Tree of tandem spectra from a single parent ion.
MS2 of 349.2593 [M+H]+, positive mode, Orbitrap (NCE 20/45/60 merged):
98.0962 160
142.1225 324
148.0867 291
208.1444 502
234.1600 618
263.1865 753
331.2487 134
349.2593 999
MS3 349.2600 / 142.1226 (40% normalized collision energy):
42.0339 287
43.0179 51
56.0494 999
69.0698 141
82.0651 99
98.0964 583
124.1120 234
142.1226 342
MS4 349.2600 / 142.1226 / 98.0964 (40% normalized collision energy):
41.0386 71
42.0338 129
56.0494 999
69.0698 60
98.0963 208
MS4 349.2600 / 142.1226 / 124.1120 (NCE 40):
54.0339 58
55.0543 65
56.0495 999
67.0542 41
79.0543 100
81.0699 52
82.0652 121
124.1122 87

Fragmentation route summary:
C19H33N4O2+, minus C11H17N3O gives C8H16NO+, minus C2H4O gives C6H12N+
C19H33N4O2+, minus C11H17N3O gives C8H16NO+, minus H2O gives C8H14N+
FORMULA: C19H32N4O2
SMILES: Cc1cc(N2CCC(C)(O)CC2)nc(C(C)N2CCC(C)(O)CC2)n1
